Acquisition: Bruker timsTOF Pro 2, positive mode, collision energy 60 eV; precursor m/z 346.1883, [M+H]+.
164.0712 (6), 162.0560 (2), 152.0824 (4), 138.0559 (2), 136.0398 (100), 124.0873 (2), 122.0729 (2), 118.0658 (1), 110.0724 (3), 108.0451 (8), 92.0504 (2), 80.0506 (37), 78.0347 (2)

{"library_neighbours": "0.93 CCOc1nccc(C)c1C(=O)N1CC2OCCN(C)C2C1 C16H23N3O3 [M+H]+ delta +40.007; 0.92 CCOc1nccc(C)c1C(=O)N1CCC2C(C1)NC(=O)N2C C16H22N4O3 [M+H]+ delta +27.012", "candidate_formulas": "C11H29Cl2N7O (-0.1 ppm), C10H29ClN7O2P (+0.4 ppm), C14H30ClF2N3S (-2.0 ppm), C17H23N5O3 (+2.7 ppm); 37 CHNOPSFCl formulas within 10 ppm", "formula": "C17H23N5O3", "fragments": "164.0712 C9H10NO2+; 152.0824 C7H10N3O+; 136.0398 C7H6NO2+; 108.0451 C6H6NO+; 80.0506 C5H6N+", "smiles": "[nH]1ncnc1C1CCOC1CN(C)C(=O)c1c(C)ccnc1OCC"}
